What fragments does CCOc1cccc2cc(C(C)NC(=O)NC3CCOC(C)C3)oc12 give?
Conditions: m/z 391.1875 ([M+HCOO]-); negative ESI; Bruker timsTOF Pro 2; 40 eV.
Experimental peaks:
160.0411 (6), 161.0615 (8), 174.0548 (4), 175.0638 (100), 195.1146 (11), 204.1021 (64)
